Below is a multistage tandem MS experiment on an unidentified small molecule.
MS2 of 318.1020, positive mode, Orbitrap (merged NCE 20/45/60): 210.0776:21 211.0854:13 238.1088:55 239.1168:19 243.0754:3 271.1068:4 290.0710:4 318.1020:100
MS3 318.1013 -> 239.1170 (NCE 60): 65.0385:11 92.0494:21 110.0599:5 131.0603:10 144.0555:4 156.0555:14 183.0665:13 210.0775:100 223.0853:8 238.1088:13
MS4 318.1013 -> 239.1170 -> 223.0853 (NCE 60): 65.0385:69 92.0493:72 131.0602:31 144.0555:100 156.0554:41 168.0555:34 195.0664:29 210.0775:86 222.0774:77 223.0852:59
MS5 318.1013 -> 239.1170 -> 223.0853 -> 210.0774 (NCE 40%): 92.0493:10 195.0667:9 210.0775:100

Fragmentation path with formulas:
C14H16N5O2S+ -(CH3O2S)-> C13H13N5+ -(CH4)-> C12H9N5+ -(CH)-> C11H8N5+
1. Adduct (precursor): [M+H]+
2. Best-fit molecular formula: C14H15N5O2S
3. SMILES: CCn1cnc2c(Nc3ccc(S(C)(=O)=O)cc3)ncnc21
